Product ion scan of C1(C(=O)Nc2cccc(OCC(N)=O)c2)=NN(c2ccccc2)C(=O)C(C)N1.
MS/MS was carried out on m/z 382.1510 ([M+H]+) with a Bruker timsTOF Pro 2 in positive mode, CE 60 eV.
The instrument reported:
65.039	12
69.045	13
77.039	14
90.034	16
91.055	10
92.050	100
104.050	12
118.030	9
118.053	20
119.061	34
120.045	9
120.081	13
132.045	10
136.040	37
148.040	17
160.088	22
Collision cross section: 185.2
